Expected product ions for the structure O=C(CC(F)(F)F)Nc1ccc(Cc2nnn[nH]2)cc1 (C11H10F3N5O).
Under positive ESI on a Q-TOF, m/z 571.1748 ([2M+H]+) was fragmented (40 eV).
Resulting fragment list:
106.0651/0.08;108.0549/0.03;216.0634/1.00;243.0743/0.62
Collision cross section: 214.8
